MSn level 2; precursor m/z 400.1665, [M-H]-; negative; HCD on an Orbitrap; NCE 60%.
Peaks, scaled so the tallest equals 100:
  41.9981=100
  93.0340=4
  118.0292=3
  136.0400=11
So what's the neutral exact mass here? 401.1739
MolecularFormula: C24H23N3O3
Which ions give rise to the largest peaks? 136.0400 C7H6NO2-; 93.0340 C6H5O-; 41.9981 CNO-
Tentative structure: O=C(Nc1ccc(CNC(=O)c2ccccc2OCC2CC2)cc1)c1ccncc1
